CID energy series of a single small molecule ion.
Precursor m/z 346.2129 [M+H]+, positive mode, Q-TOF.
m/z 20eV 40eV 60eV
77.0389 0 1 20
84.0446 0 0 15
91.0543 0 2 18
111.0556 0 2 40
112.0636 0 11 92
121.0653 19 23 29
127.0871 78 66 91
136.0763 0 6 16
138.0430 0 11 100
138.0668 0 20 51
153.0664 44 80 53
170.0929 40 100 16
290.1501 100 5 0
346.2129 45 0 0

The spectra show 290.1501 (C15H20N3O3+) as the strongest signal at low energy, with 138.0430 (C6H6N2O2+) taking its place at high energy.
Fragments: 290.1501 C15H20N3O3+; 170.0929 C7H12N3O2+; 153.0664 C7H9N2O2+; 138.0668 C6H8N3O+; 138.0430 C6H6N2O2+; 136.0763 C8H10NO+; 127.0871 C6H11N2O+; 121.0653 C8H9O+
Formula: C19H27N3O3
Name: N-{[2-(tert-butoxy)-4-methylphenyl]methyl}-5-methoxy-1,3-dimethyl-1H-pyrazole-4-carboxamide
Smiles: COc1c(C(=O)NCc2ccc(C)cc2OC(C)(C)C)c(C)nn1C
